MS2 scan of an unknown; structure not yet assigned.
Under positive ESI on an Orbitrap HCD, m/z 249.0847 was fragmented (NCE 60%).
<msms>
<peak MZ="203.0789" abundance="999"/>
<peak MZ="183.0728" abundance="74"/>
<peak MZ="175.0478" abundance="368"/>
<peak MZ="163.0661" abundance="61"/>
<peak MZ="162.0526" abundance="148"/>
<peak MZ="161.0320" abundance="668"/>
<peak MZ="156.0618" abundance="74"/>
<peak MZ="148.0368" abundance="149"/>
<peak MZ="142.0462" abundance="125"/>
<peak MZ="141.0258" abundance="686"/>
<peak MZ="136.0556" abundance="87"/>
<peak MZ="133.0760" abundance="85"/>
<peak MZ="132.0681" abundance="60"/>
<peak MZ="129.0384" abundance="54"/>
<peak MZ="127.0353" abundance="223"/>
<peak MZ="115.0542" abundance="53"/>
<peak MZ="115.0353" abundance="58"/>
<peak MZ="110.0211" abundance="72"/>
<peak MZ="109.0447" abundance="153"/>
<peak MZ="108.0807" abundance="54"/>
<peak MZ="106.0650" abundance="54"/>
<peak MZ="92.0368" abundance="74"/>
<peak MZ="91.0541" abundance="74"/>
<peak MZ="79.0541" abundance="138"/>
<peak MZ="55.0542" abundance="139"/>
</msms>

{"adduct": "[M+H]+", "formula": "C10H11F3N2O2", "smiles": "O=C(O)Cn1nc(C(F)(F)F)c2c1CCCC2"}
